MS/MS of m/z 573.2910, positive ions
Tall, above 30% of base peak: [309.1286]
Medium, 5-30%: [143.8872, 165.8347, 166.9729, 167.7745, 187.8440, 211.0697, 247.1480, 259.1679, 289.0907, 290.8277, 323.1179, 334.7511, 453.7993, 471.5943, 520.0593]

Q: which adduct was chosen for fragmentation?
[2M+H]+
Molecular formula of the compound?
C15H18N4O2
Instrument:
Bruker timsTOF Pro 2
Collision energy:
40 eV
CCS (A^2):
226.8
